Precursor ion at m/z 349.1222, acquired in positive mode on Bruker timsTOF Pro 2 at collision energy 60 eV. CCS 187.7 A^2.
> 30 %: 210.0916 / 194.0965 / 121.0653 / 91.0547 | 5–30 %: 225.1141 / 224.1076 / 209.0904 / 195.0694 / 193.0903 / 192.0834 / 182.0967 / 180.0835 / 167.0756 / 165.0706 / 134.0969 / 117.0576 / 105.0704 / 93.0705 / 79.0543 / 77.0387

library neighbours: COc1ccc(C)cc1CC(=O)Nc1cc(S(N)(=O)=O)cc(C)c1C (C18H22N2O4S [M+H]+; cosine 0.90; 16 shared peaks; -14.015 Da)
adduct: [M+H]+
neutral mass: 348.1144
candidate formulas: C25H16O2 (-0.3 ppm), C17H18ClFN4O (-1.1 ppm), C17H20N2O4S (+1.6 ppm), C12H24ClF2N2O3P (-9.2 ppm), C13H24Cl2F2N2O2 (-9.7 ppm); 93 CHNOPSFCl formulas within 10 ppm
formula: C17H20N2O4S
fragments: 134.0969 C9H12N+, 121.0653 C8H9O+, 91.0547 C7H7+
diagnostic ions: 91.0547 = benzyl/tropylium; 77.0387 = phenyl
smiles: COc1ccccc1CC(=O)Nc1cc(S(N)(=O)=O)cc(C)c1C
